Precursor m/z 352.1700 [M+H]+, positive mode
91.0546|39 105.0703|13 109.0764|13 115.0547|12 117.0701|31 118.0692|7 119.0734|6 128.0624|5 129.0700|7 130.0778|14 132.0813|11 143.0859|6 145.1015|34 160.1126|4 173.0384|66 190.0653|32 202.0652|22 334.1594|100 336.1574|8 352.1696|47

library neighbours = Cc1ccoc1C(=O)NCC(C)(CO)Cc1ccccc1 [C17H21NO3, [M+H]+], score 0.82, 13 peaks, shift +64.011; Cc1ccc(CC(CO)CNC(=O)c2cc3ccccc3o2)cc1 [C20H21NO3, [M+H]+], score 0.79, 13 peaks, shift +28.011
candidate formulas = C22H22FNO2 (-2.1 ppm), C17H25N3O3S (+3.0 ppm), C17H22FN3O4 (+9.4 ppm); 48 CHNOPSFCl formulas within 10 ppm
formula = C17H25N3O3S
fragments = 334.1594 C17H24N3O2S+; 145.1015 C11H13+; 130.0778 C10H10+; 117.0701 C9H9+; 91.0546 C7H7+
neutral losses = H2O (water) to 334.1594
diagnostic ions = 91.0546 = benzyl/tropylium
smiles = CCn1cc(S(=O)(=O)NCC(CC(C)O)c2ccccc2)nc1C
instrument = Bruker timsTOF Pro 2
collision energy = 20/40/60 eV combined
ccs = 183.9
